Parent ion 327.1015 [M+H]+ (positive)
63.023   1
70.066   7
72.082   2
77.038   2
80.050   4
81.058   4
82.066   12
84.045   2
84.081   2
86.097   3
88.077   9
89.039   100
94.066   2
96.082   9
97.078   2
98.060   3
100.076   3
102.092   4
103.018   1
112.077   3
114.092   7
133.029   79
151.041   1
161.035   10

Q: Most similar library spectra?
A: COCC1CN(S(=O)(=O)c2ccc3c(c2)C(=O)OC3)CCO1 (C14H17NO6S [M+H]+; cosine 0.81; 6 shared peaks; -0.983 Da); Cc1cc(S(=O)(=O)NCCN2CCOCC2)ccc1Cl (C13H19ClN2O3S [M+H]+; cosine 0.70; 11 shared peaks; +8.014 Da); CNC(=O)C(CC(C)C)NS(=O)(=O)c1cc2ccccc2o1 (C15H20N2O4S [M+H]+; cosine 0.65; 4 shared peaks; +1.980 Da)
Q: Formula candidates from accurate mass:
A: C14H18N2O5S (+1.8 ppm), C11H17ClF2N4O3 (-4.6 ppm), C12H17F3N2O3S (+9.3 ppm); 76 CHNOPSFCl formulas within 10 ppm
Q: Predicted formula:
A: C14H18N2O5S
Q: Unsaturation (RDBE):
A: 7
Q: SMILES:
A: CN1CCOC(CNS(=O)(=O)c2ccc3c(c2)C(=O)OC3)C1
Q: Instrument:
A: Bruker timsTOF Pro 2
Q: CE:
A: 60 eV
Q: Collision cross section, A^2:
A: 167.7
